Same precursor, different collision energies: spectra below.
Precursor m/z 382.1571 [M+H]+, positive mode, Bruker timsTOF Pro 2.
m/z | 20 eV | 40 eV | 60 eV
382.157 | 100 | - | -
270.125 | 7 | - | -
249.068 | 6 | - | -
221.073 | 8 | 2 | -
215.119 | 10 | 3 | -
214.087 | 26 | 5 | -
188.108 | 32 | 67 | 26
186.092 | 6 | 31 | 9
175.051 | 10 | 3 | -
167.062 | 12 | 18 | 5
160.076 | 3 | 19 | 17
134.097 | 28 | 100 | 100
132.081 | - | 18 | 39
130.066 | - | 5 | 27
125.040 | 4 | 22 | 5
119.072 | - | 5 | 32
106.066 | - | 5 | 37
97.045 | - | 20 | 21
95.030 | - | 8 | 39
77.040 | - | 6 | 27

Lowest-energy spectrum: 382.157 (C21H21FN3O3+) on top. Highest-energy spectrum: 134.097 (C9H12N+) on top.
Question: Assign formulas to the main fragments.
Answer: 186.092 C12H12NO+; 167.062 C8H8FN2O+; 160.076 C10H10NO+; 134.097 C9H12N+; 132.081 C9H10N+; 125.040 C7H6FO+; 97.045 C6H6F+; 95.030 C6H4F+
Question: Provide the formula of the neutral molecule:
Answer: C21H20FN3O3
Question: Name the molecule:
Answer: 1-(4-ethylphenyl)-4-{3-[(2-fluorophenoxy)methyl]-1,2,4-oxadiazol-5-yl}pyrrolidin-2-one
Question: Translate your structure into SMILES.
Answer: CCc1ccc(N2CC(c3nc(COc4ccccc4F)no3)CC2=O)cc1
